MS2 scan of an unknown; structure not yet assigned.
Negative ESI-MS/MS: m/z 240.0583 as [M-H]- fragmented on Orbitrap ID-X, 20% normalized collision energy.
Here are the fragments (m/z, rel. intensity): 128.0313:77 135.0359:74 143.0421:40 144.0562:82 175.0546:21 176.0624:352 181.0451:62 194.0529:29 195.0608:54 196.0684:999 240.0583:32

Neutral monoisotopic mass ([M-H]-): 240.0583 + 1.0073 = 241.0656 Da
My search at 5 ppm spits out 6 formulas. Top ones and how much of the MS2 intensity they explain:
C5H10ClF2N7 +0.6 ppm, 30%
C13H8FN3O +1.8 ppm, 33%
C10H9F2N3O2 -2.9 ppm, 100%
Peak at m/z 196.0684: consistent with C9H8F2N3- from C10H9F2N3O2, impossible for C13H8FN3O.
best_formula=C10H9F2N3O2 ppm_error=-2.9 rdbe=7
Consistent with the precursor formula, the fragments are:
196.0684 C9H8F2N3-, loss of carbon dioxide (CO2)
195.0608 C9H7F2N3-, loss of CHO2
181.0451 C8H5F2N3-, loss of C2H3O2
176.0624 C9H7FN3-, loss of CHFO2
144.0562 C8H6N3-, loss of C2H2F2O2
Spectrum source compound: Cc1nn(CC(=O)O)c2nc(C(F)F)ccc12, C10H9F2N3O2.
